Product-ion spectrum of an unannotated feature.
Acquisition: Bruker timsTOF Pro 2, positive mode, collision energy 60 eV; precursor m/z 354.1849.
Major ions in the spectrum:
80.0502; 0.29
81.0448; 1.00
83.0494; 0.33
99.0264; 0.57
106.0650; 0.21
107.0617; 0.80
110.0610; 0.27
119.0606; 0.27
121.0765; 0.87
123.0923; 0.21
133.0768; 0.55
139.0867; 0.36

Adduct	[M+H]+
Formula	C17H27N3O3S
Smiles	CC(C)n1cc(C2CN(C(=O)C3(O)CCSCC3)CC2CO)cn1
